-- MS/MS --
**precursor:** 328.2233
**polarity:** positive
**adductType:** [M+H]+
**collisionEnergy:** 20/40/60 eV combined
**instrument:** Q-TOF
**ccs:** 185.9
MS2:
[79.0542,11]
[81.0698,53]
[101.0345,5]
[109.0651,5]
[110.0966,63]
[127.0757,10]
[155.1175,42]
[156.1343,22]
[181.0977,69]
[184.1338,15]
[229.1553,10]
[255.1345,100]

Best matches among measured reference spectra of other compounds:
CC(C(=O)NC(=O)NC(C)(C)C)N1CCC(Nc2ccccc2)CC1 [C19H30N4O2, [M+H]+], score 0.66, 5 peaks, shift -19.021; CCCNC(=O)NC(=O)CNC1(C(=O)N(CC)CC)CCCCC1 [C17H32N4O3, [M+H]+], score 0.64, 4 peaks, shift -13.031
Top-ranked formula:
C16H29N3O4
What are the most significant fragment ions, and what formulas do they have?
255.1345 C12H19N2O4+; 181.0977 C9H13N2O2+; 110.0966 C7H12N+
Unsaturation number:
4
Inferred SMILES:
CCOC(=O)C1(NCC(=O)NC(=O)NC(C)(C)C)CCCCC1
